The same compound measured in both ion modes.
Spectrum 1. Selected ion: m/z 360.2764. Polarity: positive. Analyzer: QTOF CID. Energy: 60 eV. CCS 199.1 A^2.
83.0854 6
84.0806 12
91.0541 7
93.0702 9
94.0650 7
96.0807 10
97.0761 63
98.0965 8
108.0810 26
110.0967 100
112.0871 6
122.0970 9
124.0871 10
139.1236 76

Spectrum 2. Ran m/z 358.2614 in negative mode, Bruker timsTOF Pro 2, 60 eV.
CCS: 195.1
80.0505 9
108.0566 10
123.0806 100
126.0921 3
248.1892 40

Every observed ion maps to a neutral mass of 359.2691 from 360.2764 as [M+H]+, 359.2687 from 358.2614 as [M-H]-.
Question: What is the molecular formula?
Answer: C20H33N5O
Question: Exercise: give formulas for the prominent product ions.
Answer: from the [M+H]+ precursor, 139.1236 C8H15N2+, 124.0871 C6H10N3+, 110.0967 C7H12N+, 108.0810 C7H10N+, 84.0806 C5H10N+
Question: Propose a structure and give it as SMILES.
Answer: C12CCCC(CN(C(=O)CCC3(C)CC3)C1)N2Cc1n[nH]c(C(C)C)n1
